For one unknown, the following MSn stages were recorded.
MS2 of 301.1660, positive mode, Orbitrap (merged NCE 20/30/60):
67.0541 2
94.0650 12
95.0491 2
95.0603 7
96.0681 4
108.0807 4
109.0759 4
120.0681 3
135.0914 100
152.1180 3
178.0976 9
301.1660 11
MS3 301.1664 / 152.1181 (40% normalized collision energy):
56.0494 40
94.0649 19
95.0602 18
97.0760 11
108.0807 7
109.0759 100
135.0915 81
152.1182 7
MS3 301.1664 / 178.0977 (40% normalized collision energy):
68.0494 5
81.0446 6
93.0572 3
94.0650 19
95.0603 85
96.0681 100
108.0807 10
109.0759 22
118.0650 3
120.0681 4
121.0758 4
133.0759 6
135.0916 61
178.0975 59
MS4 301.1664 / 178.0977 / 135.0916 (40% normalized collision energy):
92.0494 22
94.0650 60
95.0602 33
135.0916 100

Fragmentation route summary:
C16H21N4O2+, minus C8H7NO2 gives C8H14N3+
C16H21N4O2+, minus C7H9NO gives C9H12N3O+, minus CHNO gives C8H11N2+
So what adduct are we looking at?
[M+H]+
Best-fit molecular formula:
C16H20N4O2
SMILES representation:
N(C(=O)Nc1cccc(OC)c1)C1CCCc2nn(C)cc21
